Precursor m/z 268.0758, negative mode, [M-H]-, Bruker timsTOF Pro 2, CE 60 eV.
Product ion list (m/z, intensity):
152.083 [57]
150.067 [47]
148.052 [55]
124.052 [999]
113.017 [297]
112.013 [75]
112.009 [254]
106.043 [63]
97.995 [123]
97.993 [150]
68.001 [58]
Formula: C11H15N3O3S
Precursor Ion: C11H14N3O3S-
Fragments: 113.017 C4H5N2S-, 97.995 C3H2N2S-, 68.001 C2N2O-
Groups: carboxylic acid, amide, tertiary amine, pyrrolidine, thiazole
Smiles: Cc1csc(NC(=O)CN2CCCC2C(=O)O)n1
